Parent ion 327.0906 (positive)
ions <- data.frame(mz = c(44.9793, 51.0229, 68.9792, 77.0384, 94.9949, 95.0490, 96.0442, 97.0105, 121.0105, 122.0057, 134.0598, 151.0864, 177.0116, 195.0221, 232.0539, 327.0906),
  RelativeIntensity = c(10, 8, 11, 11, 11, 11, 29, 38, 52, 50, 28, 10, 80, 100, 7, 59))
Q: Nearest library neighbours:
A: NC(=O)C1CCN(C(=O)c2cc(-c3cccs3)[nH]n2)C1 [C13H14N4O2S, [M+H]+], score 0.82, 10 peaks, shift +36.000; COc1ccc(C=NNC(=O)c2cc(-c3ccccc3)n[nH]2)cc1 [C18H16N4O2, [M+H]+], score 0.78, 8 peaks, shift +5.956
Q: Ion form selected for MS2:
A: [M+H]+
Q: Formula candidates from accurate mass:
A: C16H14N4O2S (-1.3 ppm), C11H15ClN8S (+1.3 ppm), C9H17F3O9 (+2.6 ppm), C12H17ClF2N2O4 (-3.6 ppm), C10H16ClF5N2O2 (+3.9 ppm); 40 CHNOPSFCl formulas within 5 ppm
Q: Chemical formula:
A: C16H14N4O2S
Q: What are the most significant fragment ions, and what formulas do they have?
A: 177.0116 C8H5N2OS+; 134.0598 C8H8NO+; 96.0442 C5H6NO+
Q: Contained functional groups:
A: amide, pyridine, thiophene, pyrazole
Q: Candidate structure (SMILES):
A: O=C(c1cc(-c2cccs2)[nH]n1)N1CC(Oc2cccnc2)C1
Q: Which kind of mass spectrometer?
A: Orbitrap ID-X, MSn scans merged into one pseudo-MS2
Q: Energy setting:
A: merged NCE 20/30/40/60
